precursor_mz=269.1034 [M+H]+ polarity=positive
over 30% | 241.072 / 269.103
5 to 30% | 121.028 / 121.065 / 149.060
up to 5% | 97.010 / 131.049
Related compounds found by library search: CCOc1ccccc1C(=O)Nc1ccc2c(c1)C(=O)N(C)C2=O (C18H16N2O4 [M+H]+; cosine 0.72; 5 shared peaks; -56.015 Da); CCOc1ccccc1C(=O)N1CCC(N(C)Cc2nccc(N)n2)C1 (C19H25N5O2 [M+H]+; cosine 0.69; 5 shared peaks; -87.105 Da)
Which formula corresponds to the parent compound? C14H12N4O2
Which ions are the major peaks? 241.072 C12H9N4O2+, 121.065 C8H9O+
Name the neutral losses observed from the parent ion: C2H4 (ethylene) to 241.072
Best-matching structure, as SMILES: CCOc1ccccc1-c1nc(-c2ccncn2)no1
Instrument: Orbitrap ID-X
Collision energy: 20% (normalized)
